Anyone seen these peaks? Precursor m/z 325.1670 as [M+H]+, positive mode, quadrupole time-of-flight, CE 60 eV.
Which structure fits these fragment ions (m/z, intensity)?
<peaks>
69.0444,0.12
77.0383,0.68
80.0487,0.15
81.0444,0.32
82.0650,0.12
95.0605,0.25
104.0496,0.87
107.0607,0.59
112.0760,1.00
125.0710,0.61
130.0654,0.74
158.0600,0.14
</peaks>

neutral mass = 324.1586
precursor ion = C18H21N4O2+
fragments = 130.0654 C9H8N+; 112.0760 C6H10NO+; 77.0383 C6H5+
diagnostic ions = 77.0383 = phenyl
formula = C18H20N4O2
rdbe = 11
groups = tertiary amine; benzene ring; morpholine; pyrazole
name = 4-[(3-phenyl-1,2-oxazol-5-yl)methyl]-2-[(1H-pyrazol-1-yl)methyl]morpholine
smiles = c1ccc(-c2cc(CN3CCOC(Cn4cccn4)C3)on2)cc1
